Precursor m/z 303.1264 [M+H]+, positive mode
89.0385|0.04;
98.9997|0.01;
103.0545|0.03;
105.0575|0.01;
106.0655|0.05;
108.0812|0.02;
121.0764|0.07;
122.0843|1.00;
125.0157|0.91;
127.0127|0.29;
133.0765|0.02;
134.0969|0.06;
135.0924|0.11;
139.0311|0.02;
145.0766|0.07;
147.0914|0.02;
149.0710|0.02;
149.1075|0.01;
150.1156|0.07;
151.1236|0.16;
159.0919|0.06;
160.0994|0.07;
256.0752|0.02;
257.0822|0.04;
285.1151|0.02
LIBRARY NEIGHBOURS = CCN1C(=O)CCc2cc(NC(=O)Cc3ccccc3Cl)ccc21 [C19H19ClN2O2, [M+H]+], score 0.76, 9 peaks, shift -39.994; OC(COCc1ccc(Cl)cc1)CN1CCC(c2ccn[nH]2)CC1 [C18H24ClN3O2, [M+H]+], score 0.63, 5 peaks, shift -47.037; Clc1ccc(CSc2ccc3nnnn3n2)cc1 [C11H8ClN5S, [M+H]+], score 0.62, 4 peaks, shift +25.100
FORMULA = C17H19ClN2O
FRAGMENTS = 160.0994 C10H12N2+, 151.1236 C9H15N2+, 150.1156 C9H14N2+, 145.0766 C9H9N2+, 135.0924 C8H11N2+, 125.0157 C7H6Cl+, 122.0843 C7H10N2+, 121.0764 C7H9N2+
SMILES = CCNc1cc(C)ccc1NC(=O)Cc1ccc(Cl)cc1
NAME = 2-(4-chlorophenyl)-N-[2-(ethylamino)-4-methylphenyl]acetamide
INSTRUMENT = Bruker timsTOF Pro 2
COLLISION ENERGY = 40 eV
CCS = 173.8
